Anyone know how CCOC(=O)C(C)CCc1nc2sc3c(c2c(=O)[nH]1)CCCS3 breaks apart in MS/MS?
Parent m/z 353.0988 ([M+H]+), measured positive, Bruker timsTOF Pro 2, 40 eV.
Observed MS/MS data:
mass/charge:
251.0313,279.0627,237.0159,307.0581,169.9732,253.0275,281.0593,239.0143
Int.:
100,65,35,14,11,11,8,4
CCS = 182.2
